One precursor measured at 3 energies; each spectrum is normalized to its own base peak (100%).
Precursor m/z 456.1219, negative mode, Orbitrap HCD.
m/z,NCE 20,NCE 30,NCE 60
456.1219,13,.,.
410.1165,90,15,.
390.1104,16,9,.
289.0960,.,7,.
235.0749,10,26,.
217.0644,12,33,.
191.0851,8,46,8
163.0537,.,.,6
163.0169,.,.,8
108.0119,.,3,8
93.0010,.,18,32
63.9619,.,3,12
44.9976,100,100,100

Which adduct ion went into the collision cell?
[M+HCOO]-
What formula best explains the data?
C16H21F4N3O3S
Output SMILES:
CCS(=O)(=O)N1CCC(NC(=O)NCc2ccc(F)cc2C(F)(F)F)CC1
